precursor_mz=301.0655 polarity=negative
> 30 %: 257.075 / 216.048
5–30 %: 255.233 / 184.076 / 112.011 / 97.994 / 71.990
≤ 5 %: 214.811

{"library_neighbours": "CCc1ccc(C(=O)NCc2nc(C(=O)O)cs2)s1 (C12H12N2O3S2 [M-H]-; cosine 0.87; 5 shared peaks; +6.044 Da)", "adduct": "[M-H]-", "formula": "C15H14N2O3S", "groups": "carboxylic acid; amide; benzene ring; thiazole", "name": "2-{[(2,3-dihydro-1H-inden-5-yl)formamido]methyl}-1,3-thiazole-4-carboxylic acid", "smiles": "O=C(NCc1nc(C(=O)O)cs1)c1ccc2c(c1)CCC2", "instrument": "Bruker timsTOF Pro 2", "collision_energy": "20/40/60 eV combined", "ccs": "194.2"}
